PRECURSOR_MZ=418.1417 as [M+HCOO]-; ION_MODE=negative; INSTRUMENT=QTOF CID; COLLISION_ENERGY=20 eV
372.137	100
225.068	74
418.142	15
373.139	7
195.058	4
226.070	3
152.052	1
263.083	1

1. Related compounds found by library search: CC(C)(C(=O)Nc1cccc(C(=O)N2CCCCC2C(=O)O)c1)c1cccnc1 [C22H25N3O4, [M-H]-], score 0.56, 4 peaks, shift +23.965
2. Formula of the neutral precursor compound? C19H20FN3O4
3. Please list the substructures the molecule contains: urea; benzene ring; pyridine; aryl fluoride
4. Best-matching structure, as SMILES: O=C(NCc1cc(F)cc2c1OCOC2)NC1CCOC1c1ccncc1
5. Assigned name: rac-1-[(6-fluoro-2,4-dihydro-1,3-benzodioxin-8-yl)methyl]-3-[(2R,3S)-2-(pyridin-4-yl)oxolan-3-yl]urea
